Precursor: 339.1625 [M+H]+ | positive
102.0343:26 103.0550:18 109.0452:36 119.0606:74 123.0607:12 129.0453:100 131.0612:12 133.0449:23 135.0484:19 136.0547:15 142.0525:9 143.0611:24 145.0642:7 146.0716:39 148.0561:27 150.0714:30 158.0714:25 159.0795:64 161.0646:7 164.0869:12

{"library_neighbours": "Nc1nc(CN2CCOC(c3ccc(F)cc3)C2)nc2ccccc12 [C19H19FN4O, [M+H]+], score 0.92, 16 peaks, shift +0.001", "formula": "C19H19FN4O", "precursor_ion": "C19H20FN4O+", "fragments": "159.0795 C11H11O+, 158.0714 C9H8N3+, 150.0714 C9H9FN+, 148.0561 C9H7FN+, 146.0716 C8H8N3+, 135.0484 C8H6FN+, 133.0449 C9H6F+, 109.0452 C7H6F+", "smiles": "Nc1nc(CN2CCOC(c3cccc(F)c3)C2)nc2ccccc12", "instrument": "Bruker timsTOF Pro 2", "collision_energy": "60 eV", "ccs": "180.2"}
